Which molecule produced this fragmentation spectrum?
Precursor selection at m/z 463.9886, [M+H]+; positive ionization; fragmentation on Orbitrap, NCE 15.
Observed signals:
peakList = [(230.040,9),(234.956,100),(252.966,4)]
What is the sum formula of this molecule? C15H9ClF6NO5P. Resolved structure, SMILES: O=C(Nc1cc(C(F)(F)F)cc(C(F)(F)F)c1)c1cc(Cl)ccc1OP(=O)(O)O.
